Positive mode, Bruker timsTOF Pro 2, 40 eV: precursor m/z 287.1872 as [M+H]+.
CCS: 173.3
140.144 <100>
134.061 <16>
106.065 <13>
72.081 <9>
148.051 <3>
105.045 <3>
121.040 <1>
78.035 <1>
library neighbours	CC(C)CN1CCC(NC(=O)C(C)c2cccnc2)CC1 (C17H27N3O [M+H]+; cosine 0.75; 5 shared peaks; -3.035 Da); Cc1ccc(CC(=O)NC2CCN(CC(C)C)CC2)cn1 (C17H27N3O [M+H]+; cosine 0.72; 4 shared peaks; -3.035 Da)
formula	C16H22N4O
smiles	n1ccc(-c2noc(C(C)N3CCCC(CC)C3)n2)cc1
name	4-{5-[1-(3-ethylpiperidin-1-yl)ethyl]-1,2,4-oxadiazol-3-yl}pyridine
